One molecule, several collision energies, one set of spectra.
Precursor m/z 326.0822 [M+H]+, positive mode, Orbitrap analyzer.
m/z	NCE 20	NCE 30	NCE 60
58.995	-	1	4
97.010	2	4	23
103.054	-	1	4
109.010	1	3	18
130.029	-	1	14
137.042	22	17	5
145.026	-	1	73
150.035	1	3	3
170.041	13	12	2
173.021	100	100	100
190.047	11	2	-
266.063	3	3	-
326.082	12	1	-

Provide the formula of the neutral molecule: C16H14F3NOS
Structure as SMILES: O=C(NCC1(c2cccs2)CC1)c1ccccc1C(F)(F)F
